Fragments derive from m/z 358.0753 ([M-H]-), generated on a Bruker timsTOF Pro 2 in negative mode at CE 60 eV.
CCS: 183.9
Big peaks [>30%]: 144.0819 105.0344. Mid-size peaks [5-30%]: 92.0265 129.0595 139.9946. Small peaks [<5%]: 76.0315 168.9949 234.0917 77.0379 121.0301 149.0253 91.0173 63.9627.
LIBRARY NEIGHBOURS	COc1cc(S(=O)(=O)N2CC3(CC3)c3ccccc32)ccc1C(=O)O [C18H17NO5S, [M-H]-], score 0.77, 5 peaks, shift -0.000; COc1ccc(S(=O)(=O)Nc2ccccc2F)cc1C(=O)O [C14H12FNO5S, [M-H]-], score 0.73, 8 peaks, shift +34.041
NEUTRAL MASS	359.0827
FORMULA	C18H17NO5S
RDBE	11
GROUPS	carboxylic acid, methoxy, aniline nitrogen, sulfonamide, benzene ring
SMILES	COc1cc(C(=O)O)ccc1S(=O)(=O)N1CC2(CC2)c2ccccc21
